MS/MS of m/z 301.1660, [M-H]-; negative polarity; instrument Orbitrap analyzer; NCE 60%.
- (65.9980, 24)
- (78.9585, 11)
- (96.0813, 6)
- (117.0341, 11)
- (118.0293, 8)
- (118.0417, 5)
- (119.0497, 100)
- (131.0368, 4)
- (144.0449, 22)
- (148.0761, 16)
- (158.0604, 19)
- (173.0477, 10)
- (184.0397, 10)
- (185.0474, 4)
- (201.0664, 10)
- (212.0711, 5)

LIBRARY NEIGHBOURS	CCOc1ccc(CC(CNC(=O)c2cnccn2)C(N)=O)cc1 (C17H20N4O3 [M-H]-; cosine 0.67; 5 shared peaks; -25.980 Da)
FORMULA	C16H22N4O2
GROUPS	amide, phenol, benzene ring
SMILES	CC(c1cccc(O)c1)N(C)C(=O)c1cn(C(C)(C)C)nn1
